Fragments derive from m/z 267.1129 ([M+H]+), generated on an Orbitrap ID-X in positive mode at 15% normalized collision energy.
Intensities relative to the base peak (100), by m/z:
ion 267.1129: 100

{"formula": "C16H14N2O2", "precursor_ion": "C16H15N2O2+"}
